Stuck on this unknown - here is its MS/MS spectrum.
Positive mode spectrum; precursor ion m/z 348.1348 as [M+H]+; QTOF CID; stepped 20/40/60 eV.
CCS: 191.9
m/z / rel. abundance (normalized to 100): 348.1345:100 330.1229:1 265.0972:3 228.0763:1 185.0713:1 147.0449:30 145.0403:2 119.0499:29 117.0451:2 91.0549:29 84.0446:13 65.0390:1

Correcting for [M+H]+, the parent compound comes out at 348.1348 - 1.0073 = 347.1275 Da.
My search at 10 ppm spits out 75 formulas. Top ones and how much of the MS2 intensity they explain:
C13H17N9OS -0.4 ppm, 100%
C20H17N3O3 +1.5 ppm, 100%
C10H15F2N9O3 +2.7 ppm, 100%
C18H22NO4P -3.2 ppm, 100%
Coverage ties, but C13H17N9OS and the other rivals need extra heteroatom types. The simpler C20H17N3O3 is right (+1.5 ppm; RDBE 14).
Fragment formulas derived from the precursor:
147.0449 C9H7O2+, loss of C11H11N3O
119.0499 C8H7O+, loss of C12H11N3O2
91.0549 C7H7+, loss of C13H11N3O3; benzyl/tropylium
Final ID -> Cc1cc(=O)[nH]c(-c2cccc(NC(=O)c3ccc4c(c3)COC4)c2)n1 | C20H17N3O3
